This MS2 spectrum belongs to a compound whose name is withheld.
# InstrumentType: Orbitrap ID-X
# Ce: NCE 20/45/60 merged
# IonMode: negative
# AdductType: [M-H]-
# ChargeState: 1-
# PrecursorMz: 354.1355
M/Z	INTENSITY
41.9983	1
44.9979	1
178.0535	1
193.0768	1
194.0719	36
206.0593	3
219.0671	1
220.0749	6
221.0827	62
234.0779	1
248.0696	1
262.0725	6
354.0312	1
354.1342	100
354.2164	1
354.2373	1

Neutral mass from [M-H]-: 354.1355 + 1.0073 = 355.1428 Da.
Mass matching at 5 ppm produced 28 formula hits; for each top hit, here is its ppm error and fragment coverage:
C13H21N7O3S +0.3 ppm, 98%
C13H18F5N5O -1.1 ppm, 98%
C21H17N5O -1.5 ppm, 99%
C11H23FN5O5P +2.0 ppm, 98%
C18H18FN5O2 -4.7 ppm, 100%
Parsimony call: C21H17N5O (-1.5 ppm, RDBE 16) beats C18H18FN5O2, which covers the fragments equally but needs more heteroatom kinds.
Identify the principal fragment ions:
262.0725 C14H8N5O-, loss of toluene (C7H8)
221.0827 C13H9N4-, loss of C8H7NO
220.0749 C13H8N4-, loss of C8H8NO
206.0593 C12H6N4-, loss of C9H10NO
194.0719 C12H8N3-, loss of C9H8N2O
Note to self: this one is O=C1Nc2cc3[nH]nc(-c4ccncc4)c3cc2CN1Cc1ccccc1, C21H17N5O.
